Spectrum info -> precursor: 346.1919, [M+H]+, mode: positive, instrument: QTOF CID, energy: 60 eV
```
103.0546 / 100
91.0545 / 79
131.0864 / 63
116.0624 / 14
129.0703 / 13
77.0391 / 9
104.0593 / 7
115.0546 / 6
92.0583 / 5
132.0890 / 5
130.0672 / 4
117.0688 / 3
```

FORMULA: C22H23N3O
FRAGMENTS: 131.0864 C10H11+; 129.0703 C10H9+; 116.0624 C9H8+; 103.0546 C8H7+; 91.0545 C7H7+
SMILES: O=C(NCc1ccc(Cn2cccn2)cc1)C1(c2ccccc2)CCC1
